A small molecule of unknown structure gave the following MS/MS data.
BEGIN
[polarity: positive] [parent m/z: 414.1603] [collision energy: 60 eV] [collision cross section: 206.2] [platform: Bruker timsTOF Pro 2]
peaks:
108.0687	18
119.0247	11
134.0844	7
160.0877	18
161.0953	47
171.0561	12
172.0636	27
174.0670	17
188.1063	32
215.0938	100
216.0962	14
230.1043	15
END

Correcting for [M+H]+, the parent compound comes out at 414.1603 - 1.0073 = 413.1530 Da.
Mass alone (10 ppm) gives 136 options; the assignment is C20H23N5O3S, error +2.1 ppm, RDBE 12.
Interpreting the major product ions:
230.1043 C11H12N5O+, loss of C9H12O2S
215.0938 C11H11N4O+, loss of C9H13NO2S
160.0877 C9H10N3+, loss of C11H14N2O3S
119.0247 C6H3N2O+, loss of C14H21N3O2S
Substructure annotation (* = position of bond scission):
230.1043 *NC(=O)Nc1ccc(-n2nc(C)cc2C)nc1
215.0938 *C(=O)Nc1ccc(-n2nc(C)cc2C)nc1
119.0247 *C(=O)Nc1ccc(*)nc1
Pretty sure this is Cc1cc(C)n(-c2ccc(NC(=O)NCCS(=O)(=O)Cc3ccccc3)cn2)n1 - formula checks out as C20H23N5O3S.
